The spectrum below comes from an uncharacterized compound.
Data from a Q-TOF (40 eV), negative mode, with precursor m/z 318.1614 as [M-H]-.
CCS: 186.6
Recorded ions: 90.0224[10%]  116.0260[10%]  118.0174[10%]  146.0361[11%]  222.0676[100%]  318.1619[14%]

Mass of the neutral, [M-H]- basis: 318.1614 + 1.0073 = 319.1687 Da
10 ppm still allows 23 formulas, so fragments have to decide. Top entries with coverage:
C12H23ClFN7 -0.2 ppm, 78%
C20H21N3O +0.7 ppm, 93%
C12H22F5N3O +1.2 ppm, 78%
C10H19F2N9O +1.9 ppm, 85%
C17H22FN3O2 -2.9 ppm, 22%
C20H21N3O is favoured by the fragmentation data (+0.7 ppm; RDBE 12).
The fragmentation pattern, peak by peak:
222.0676 C13H8N3O-, loss of C7H12
146.0361 C7H4N3O-, loss of C13H16
118.0174 C6H2N2O-, loss of C14H18N
116.0260 C6H2N3-, loss of C14H18O
90.0224 C5H2N2-, loss of C15H18NO
Putative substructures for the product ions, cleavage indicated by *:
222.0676 *C(c1ccccc1)N(*)C(=O)c1c[nH]c(C#N)c1
146.0361 *CN(*)C(=O)c1c[nH]c(C#N)c1
118.0174 *C(=O)c1c[nH]c(C#N)c1
90.0224 *c1c[nH]c(C#N)c1
In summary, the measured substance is N#Cc1cc(C(=O)N2CC3(CCCCC3)C2c2ccccc2)c[nH]1, of composition C20H21N3O.
